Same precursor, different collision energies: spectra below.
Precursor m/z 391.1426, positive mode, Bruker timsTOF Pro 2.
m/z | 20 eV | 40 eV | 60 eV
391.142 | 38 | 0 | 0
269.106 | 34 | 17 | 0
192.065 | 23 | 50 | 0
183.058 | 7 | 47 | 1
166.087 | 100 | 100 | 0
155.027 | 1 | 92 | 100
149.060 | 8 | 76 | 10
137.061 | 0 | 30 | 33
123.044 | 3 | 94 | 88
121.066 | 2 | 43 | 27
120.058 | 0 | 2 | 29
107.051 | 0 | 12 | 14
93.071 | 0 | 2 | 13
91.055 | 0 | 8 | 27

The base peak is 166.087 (C9H12NO2+) when the collision energy is low and 155.027 (C8H8ClO+) when it is high.
1. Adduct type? [M+H]+
2. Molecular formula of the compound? C20H23ClN2O4
3. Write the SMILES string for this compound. O1CCN(C(=O)NCCc2cc(Cl)ccc2OCC)Cc2ccc(O)cc21
4. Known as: N-[2-(5-chloro-2-ethoxyphenyl)ethyl]-8-hydroxy-2,3,4,5-tetrahydro-1,4-benzoxazepine-4-carboxamide
